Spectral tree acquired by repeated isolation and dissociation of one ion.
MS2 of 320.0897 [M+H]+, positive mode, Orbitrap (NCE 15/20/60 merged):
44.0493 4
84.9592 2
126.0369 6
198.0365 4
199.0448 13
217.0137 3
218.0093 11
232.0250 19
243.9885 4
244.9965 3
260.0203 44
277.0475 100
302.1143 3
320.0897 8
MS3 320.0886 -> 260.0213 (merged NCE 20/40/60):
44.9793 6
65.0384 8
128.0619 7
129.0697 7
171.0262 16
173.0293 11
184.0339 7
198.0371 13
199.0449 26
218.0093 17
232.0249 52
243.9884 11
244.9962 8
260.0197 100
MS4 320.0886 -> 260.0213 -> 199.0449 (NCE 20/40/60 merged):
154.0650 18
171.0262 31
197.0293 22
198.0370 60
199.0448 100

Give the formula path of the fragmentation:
C15H18N3OS2+ -(C2H8N2)-> C13H10NOS2+
Question: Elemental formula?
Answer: C15H17N3OS2
Question: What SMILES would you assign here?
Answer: Cc1ccsc1C1NC(=O)c2c(sc3c2CCN(C)C3)N1
